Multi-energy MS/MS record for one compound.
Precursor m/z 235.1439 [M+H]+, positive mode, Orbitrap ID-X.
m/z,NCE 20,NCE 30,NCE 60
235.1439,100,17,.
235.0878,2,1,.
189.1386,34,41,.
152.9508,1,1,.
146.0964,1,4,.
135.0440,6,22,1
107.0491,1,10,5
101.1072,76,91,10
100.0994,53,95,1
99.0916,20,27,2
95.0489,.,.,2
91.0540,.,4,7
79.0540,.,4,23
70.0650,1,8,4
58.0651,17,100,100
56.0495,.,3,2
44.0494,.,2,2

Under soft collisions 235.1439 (C13H19N2O2+) leads; under hard collisions 58.0651 (C3H8N+) leads.
Fragments	189.1386 C12H17N2+, 135.0440 C8H7O2+, 107.0491 C7H7O+, 101.1072 C5H13N2+, 100.0994 C5H12N2+, 99.0916 C5H11N2+, 79.0540 C6H7+, 58.0651 C3H8N+
Formula	C13H18N2O2
Smiles	CN1CCN(C(C(=O)O)c2ccccc2)CC1
Name	2-(4-methylpiperazin-1-yl)-2-phenylacetic acid
